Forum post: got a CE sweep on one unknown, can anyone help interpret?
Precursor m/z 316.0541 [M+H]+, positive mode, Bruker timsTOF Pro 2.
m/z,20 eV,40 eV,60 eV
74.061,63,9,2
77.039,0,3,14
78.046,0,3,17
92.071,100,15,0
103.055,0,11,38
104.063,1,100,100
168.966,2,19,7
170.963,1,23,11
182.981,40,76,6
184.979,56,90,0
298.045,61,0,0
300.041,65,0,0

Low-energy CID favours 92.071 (C3H10NO2+), whereas high-energy CID favours 104.063 (C8H8+).
Question: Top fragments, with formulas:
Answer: 298.045 C13H17BrNO2+, 182.981 C8H8Br+, 168.966 C7H6Br+, 104.063 C8H8+, 103.055 C8H7+, 92.071 C3H10NO2+, 78.046 C6H6+, 77.039 C6H5+
Question: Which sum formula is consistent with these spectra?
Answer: C13H18BrNO3
Question: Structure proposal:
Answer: CC(CC(=O)NC(CO)CO)c1ccccc1Br
